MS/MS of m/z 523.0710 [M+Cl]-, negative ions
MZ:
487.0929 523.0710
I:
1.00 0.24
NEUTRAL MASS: 488.1011
FORMULA: C22H24N4O3S3
PRECURSOR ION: C22H24ClN4O3S3-
FRAGMENTS: 487.0929 C22H23N4O3S3-
SMILES: s1cc(-c2ccccc2)nc1SCC(=O)Nc1ccccc1N1CCN(S(C)(=O)=O)CC1
INSTRUMENT: Orbitrap ID-X
COLLISION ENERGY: 15% (normalized)
